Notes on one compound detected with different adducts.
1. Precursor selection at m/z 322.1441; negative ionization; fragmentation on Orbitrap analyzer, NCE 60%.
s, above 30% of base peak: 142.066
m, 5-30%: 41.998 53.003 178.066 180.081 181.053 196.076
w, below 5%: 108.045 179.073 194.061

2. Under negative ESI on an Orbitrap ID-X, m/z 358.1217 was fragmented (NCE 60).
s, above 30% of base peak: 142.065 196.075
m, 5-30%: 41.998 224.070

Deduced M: 323.1514 from 322.1441 as [M-H]-; 323.1523 from 358.1217 as [M+Cl]-.
Deduce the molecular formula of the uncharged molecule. C20H21NO3. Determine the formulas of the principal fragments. from the [M-H]- precursor, 196.076 C13H10NO-; 180.081 C13H10N-; 178.066 C13H8N-; 142.066 C10H8N-; 41.998 CNO-. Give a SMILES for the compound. c1cccc2cccc(NC(=O)C3CC(=O)OC34CCCCC4)c12.
